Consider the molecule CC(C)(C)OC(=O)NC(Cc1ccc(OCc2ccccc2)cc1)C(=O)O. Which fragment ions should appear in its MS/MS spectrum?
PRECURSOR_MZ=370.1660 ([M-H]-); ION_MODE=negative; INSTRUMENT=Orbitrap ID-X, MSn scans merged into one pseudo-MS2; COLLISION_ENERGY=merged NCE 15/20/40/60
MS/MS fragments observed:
41.9982:38 106.0420:46 117.0341:39 118.0420:35 162.0315:24 197.0962:15 253.0856:37 296.0908:100
